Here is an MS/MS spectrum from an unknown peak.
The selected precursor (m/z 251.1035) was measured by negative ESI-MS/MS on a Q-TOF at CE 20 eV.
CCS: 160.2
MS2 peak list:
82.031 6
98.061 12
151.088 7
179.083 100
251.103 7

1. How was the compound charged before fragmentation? [M-H]-
2. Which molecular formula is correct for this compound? C12H16N2O4
3. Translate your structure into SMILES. Cc1ocnc1C(=O)N(CCC(=O)O)CC1CC1
